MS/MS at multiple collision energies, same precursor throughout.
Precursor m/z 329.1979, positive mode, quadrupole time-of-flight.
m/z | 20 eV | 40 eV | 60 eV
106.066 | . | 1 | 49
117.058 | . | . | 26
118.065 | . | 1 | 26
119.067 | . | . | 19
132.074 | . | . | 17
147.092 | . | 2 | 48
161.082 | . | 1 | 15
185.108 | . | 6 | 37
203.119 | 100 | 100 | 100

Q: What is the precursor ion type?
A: [M+H]+
Q: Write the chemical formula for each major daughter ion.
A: 203.119 C12H15N2O+; 185.108 C12H13N2+; 147.092 C9H11N2+; 118.065 C8H8N+; 117.058 C8H7N+; 106.066 C7H8N+
Q: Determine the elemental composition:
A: C18H24N4O2
Q: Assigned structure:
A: n1c(C(C)(C)C)noc1C(C)Nc1cccc(N2CCCC2=O)c1
